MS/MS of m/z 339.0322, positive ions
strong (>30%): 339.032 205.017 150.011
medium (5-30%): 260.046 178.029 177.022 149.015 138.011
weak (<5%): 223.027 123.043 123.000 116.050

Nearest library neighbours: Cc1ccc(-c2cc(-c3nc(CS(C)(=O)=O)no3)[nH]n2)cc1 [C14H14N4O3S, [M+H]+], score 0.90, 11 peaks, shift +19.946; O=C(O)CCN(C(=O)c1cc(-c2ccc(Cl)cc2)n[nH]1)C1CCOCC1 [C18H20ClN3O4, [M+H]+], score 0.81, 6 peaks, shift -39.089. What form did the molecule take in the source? [M+H]+. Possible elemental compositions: C8H14ClF3N4OS2 (-0.1 ppm), C13H11ClN4O3S (+2.6 ppm), C12H15ClO7S (+6.6 ppm), C12H8FN4O5P (+9.7 ppm); 130 CHNOPSFCl formulas within 10 ppm. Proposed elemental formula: C13H11ClN4O3S. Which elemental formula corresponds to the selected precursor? C13H12ClN4O3S+. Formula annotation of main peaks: 177.022 C9H6ClN2+. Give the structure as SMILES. CS(=O)(=O)Cc1noc(-c2cc(-c3ccc(Cl)cc3)n[nH]2)n1. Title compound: 5-[3-(4-chlorophenyl)-1H-pyrazol-5-yl]-3-(methanesulfonylmethyl)-1,2,4-oxadiazole. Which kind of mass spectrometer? Bruker timsTOF Pro 2. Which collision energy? 20/40/60 eV combined. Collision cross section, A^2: 179.9.
